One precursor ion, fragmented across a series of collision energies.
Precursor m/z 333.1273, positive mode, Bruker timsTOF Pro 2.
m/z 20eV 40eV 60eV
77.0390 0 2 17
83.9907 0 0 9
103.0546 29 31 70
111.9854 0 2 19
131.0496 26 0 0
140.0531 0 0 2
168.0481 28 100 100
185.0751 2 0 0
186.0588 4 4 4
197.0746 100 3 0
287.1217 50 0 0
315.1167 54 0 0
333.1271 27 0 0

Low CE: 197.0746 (C9H13N2OS+) most intense. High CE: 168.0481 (C8H10NOS+) most intense.
Fragmented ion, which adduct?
[M+H]+
What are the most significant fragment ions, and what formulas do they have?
315.1167 C17H19N2O2S+, 287.1217 C16H19N2OS+, 197.0746 C9H13N2OS+, 168.0481 C8H10NOS+, 131.0496 C9H7O+, 111.9854 C4H2NOS+, 103.0546 C8H7+, 77.0390 C6H5+
What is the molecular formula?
C17H20N2O3S
Structure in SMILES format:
CC(C)(C)c1nc(C(=O)NCC(C(=O)O)c2ccccc2)cs1
